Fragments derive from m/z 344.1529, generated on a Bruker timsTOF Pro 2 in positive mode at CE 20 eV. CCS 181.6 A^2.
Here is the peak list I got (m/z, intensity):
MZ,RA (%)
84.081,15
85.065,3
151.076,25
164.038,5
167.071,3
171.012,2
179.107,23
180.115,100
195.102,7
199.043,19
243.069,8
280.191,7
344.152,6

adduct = [M+H]+
neutral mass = 343.1453
formula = C16H25NO5S
smiles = CCOc1cc(S(=O)(=O)NCC2CCCO2)c(OCC)cc1C
